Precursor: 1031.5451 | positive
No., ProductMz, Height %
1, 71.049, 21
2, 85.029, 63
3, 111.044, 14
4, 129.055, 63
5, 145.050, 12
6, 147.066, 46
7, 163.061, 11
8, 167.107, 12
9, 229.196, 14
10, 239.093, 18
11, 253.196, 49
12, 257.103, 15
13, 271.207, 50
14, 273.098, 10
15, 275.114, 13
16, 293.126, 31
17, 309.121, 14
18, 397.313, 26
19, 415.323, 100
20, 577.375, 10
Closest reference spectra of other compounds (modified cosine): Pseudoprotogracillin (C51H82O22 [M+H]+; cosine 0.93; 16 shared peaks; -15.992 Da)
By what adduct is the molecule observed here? [M+H]+
What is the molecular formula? C51H82O21
Give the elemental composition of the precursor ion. C51H83O21+
How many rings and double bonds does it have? 11
Class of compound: Lipids and lipid-like molecules > Steroids and steroid derivatives > Steroidal glycosides
Which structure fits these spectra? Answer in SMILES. CC1=C(CCC(C)COC2OC(CO)C(O)C(O)C2O)OC2CC3C4CC=C5CC(OC6OC(CO)C(OC7OC(C)C(O)C(O)C7O)C(O)C6OC6OC(C)C(O)C(O)C6O)CCC5(C)C4CCC3(C)C12
Name: Pseudoprotodioscin
MS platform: Orbitrap ID-X
Collision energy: 20% (normalized)
